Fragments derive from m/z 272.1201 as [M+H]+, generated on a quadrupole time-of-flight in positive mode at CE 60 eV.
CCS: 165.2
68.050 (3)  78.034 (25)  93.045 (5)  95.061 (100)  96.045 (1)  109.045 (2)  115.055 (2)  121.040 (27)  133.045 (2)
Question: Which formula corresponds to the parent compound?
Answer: C15H14FN3O
Question: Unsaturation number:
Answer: 10
Question: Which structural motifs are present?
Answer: urea, benzene ring, pyridine, aryl fluoride
Question: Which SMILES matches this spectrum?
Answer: O=C(Nc1ccncc1)NC1CC1c1ccc(F)cc1
